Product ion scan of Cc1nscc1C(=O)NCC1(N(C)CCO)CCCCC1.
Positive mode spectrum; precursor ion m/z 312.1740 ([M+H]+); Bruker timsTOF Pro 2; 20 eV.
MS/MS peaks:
large, above 30% of base peak: [237.1065 [C12H17N2OS+]; 312.1751 [C15H26N3O2S+]]
medium, 5-30%: [76.0760 [C3H10NO+]; 126.0012 [C5H4NOS+]; 239.1039]
small, below 5%: [95.0858 [C7H11+]; 143.0274 [C5H7N2OS+]; 155.0278 [C6H7N2OS+]]
Ion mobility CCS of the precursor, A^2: 174.2
